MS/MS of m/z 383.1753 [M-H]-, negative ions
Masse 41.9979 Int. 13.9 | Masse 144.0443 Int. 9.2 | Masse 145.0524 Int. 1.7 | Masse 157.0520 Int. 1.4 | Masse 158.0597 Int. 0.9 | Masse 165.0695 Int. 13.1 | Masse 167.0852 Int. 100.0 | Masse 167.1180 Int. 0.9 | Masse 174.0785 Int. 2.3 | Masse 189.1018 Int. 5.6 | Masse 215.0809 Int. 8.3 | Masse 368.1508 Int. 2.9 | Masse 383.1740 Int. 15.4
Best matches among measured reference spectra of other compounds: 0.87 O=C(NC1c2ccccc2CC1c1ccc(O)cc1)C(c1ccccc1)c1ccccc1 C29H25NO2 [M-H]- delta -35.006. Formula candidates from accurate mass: C25H24N2O2 (-3.1 ppm), C17H31ClF2N2OS (+3.1 ppm), C16H26FN6O2P (-3.4 ppm), C17H26ClFN6O (-3.9 ppm), C14H29FN4O5S (-4.4 ppm); 41 CHNOPSFCl formulas within 5 ppm. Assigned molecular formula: C25H24N2O2. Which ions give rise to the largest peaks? 167.0852 C13H11-, 165.0695 C13H9-, 41.9979 CNO-. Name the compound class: Benzenoids > Benzene and substituted derivatives > Diphenylmethanes. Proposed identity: N-[2-(5-methoxy-1H-indol-3-yl)ethyl]-2,2-diphenylacetamide. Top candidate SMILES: c1ccccc1C(C(=O)NCCc1c[nH]c2ccc(OC)cc12)c1ccccc1. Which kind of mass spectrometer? Orbitrap ID-X. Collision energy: stepped or merged NCE 20/30/60.
